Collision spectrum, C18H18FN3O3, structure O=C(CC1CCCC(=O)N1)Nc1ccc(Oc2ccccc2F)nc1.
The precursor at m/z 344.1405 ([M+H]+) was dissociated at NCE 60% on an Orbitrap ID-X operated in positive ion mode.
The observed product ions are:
  98.060 = 999
  55.018 = 545
  205.077 = 390
  70.065 = 292
  111.055 = 200
  135.055 = 72
  55.054 = 65
  94.052 = 55
  109.039 = 50
  107.060 = 47
  202.066 = 42
  247.088 = 41
  157.076 = 37
  229.077 = 35
  93.045 = 32
  174.071 = 27
